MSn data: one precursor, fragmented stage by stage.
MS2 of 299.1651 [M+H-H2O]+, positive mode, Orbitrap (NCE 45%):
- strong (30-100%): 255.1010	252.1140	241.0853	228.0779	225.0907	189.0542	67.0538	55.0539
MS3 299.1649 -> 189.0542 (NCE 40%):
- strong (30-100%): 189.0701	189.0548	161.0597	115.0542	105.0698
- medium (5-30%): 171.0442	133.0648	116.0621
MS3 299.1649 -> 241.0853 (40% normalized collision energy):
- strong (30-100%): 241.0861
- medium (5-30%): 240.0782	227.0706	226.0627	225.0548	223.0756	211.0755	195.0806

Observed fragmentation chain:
C19H23O3+ -(C8H14)-> C11H9O3+
C19H23O3+ -(C4H10)-> C15H13O3+
formula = C19H24O4
name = 6-[(3E,5E,7S)-5,7-dimethyl-2-oxonona-3,5-dienyl]-2,4-dihydroxy-3-methylbenzaldehyde
smiles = CCC(C)C=C(C)C=CC(=O)Cc1cc(O)c(C)c(O)c1C=O
